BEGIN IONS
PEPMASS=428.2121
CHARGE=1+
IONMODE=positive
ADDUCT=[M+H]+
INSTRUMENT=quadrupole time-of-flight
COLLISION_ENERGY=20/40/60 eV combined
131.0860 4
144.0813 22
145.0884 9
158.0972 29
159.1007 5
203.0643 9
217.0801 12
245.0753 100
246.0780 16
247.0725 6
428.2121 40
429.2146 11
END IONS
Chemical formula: C22H29N5O2S. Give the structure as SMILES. Cc1ccc(C)c(-n2ccnc2SCC(=O)N2CCN(CC(=O)NC3CC3)CC2)c1. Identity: N-cyclopropyl-2-[4-(2-{[1-(2,5-dimethylphenyl)-1H-imidazol-2-yl]sulfanyl}acetyl)piperazin-1-yl]acetamide.
